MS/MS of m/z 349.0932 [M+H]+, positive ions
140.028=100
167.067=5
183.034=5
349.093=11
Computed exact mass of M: 348.0856. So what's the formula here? C16H14F2N4OS. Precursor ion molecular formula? C16H15F2N4OS+. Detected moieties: nitrile, urea, benzene ring, aryl fluoride. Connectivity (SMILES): c1ccc(F)c(C2(NC(=O)Nc3snc(C)c3C#N)CCC2)c1F. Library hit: 1-(4-cyano-3-methyl-1,2-thiazol-5-yl)-3-[1-(2,6-difluorophenyl)cyclobutyl]urea. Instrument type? Bruker timsTOF Pro 2. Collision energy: 20 eV. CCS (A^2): 175.0.
